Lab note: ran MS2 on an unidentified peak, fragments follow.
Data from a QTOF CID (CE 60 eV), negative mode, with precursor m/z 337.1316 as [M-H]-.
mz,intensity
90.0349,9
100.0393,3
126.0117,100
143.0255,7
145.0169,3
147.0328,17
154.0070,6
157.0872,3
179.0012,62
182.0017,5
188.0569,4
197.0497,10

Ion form [M-H]-; neutral M computed as 337.1316 + 1.0073 = 338.1389.
Elemental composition C17H23ClN2O3 (-2.5 ppm, RDBE 7), picked from 52 formulas within 10 ppm.
Consistent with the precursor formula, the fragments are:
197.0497 C9H10ClN2O-, loss of C8H12O2
179.0012 C8H4ClN2O-, loss of C9H18O2
143.0255 C8H3N2O-, loss of C9H19ClO2
126.0117 C6H5ClN-, loss of C11H17NO3
90.0349 C6H4N-, loss of C11H18ClNO3
Assign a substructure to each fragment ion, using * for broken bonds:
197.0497 *Nc1cc(Cl)ccc1C(=O)NCC
179.0012 *CNC(=O)c1ccc(Cl)cc1N*
126.0117 *Nc1cc(Cl)ccc1*
The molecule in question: (2R,3R)-N-[5-chloro-2-(ethylcarbamoyl)phenyl]-3-(propan-2-yl)oxolane-2-carboxamide (C17H23ClN2O3), SMILES CCNC(=O)c1ccc(Cl)cc1NC(=O)C1OCCC1C(C)C.
